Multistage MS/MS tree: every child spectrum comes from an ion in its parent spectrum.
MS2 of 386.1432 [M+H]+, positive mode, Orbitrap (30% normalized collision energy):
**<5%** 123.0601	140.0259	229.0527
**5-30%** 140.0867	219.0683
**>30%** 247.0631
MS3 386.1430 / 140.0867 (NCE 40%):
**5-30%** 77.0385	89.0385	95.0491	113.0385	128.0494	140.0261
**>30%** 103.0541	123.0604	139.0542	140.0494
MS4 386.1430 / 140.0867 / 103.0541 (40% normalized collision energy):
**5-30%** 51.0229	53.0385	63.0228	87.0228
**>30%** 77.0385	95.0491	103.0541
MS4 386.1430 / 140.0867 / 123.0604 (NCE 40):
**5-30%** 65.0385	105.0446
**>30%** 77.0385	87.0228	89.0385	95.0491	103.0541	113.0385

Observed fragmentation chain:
C21H22ClFN3O+, minus C13H11ClN2O gives C8H11FN+, minus FH4N gives C8H7+
C21H22ClFN3O+, minus C13H11ClN2O gives C8H11FN+, minus H3N gives C8H8F+
FORMULA: C21H21ClFN3O
SMILES: N#Cc1cc(Cl)ccc1N1CCC(C(=O)NCCc2ccccc2F)CC1
